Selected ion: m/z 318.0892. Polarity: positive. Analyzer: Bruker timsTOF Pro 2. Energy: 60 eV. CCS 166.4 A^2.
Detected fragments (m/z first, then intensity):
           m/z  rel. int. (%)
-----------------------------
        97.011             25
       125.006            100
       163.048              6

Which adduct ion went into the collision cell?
[M+H]+
Which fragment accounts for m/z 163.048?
C6H6F3N2+
Neutral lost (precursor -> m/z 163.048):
C7H9NOS
Neutral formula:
C13H14F3N3OS
IHD?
7
Which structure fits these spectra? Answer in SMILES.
Cc1ccsc1C(=O)N(C)Cc1nccn1CC(F)(F)F
